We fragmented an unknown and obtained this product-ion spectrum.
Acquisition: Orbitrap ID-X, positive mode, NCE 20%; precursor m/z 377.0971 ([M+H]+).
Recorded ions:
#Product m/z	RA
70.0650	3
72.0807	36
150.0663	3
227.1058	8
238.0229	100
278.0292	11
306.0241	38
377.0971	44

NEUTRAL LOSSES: C4H9N (pyrrolidine) to 306.0241
FORMULA: C17H21BrN4O
SMILES: CCn1cc(NC(=O)C(c2ccc(Br)cc2)N2CCCC2)cn1
